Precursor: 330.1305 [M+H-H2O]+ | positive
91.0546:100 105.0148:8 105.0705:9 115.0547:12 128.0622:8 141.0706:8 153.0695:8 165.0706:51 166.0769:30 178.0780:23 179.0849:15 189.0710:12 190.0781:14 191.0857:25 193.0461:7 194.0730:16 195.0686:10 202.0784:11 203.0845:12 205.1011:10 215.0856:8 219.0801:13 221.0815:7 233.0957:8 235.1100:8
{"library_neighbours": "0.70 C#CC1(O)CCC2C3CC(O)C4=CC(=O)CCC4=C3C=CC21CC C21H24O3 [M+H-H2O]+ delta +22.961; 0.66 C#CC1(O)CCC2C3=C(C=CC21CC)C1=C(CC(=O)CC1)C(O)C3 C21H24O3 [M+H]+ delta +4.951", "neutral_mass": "347.1333", "candidate_formulas": "C19H19F2NO3 (+1.4 ppm), C16H20F3NO4 (-1.9 ppm), C13H24ClF2NO5 (+7.7 ppm); 66 CHNOPSFCl formulas within 10 ppm", "formula": "C19H19F2NO3", "diagnostic_ions": "91.0546 = benzyl/tropylium", "smiles": "O=C(NCc1cccc(CO)c1)C1Cc2ccccc2OC1C(F)F", "instrument": "Bruker timsTOF Pro 2", "collision_energy": "60 eV", "ccs": "164.4"}
